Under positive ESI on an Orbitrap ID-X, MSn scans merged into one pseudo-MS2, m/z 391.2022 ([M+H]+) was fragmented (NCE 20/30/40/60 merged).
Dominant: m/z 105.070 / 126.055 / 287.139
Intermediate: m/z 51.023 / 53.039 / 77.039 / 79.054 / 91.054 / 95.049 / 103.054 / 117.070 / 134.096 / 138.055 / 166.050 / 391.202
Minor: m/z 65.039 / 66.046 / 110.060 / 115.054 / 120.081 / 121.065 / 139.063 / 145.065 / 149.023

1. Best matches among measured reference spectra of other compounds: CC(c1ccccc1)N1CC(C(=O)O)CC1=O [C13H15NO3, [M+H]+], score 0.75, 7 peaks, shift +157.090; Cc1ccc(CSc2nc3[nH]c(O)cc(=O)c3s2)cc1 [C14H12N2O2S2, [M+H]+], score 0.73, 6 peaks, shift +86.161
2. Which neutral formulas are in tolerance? C17H31F4O3P (+0.6 ppm), C24H26N2O3 (+1.5 ppm), C21H30ClF3O (+3.1 ppm), C23H31ClO3 (-3.2 ppm), C15H31N6O2PS (-4.5 ppm); 42 CHNOPSFCl formulas within 5 ppm
3. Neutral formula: C24H26N2O3
4. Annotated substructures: amide, benzene ring, pyridine
5. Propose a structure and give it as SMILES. Cc1ccc(COc2cn(CC(=O)NCCc3ccccc3)c(C)cc2=O)cc1
